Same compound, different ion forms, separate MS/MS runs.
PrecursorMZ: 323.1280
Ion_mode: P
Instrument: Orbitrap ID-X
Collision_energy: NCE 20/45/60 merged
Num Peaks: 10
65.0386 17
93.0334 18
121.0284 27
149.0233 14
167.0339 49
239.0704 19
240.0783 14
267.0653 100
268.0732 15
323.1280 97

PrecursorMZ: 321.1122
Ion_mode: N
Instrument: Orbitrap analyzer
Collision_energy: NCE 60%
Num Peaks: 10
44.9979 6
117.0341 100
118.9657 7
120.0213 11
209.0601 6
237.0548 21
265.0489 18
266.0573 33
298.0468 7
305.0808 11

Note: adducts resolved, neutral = 322.1207 from 323.1280 as [M+H]+, 322.1195 from 321.1122 as [M-H]-.
{"formula": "C20H18O4", "fragments": "from the [M+H]+ precursor, 268.0732 C16H12O4+, 267.0653 C16H11O4+, 239.0704 C15H11O3+, 93.0334 C6H5O+, 65.0386 C5H5+", "np_class": "Shikimates and Phenylpropanoids; Flavonoids; Flavones", "smiles": "CC(C)=CCc1cc2c(=O)cc(-c3ccc(O)cc3)oc2cc1O", "name": "Licoflavone A"}
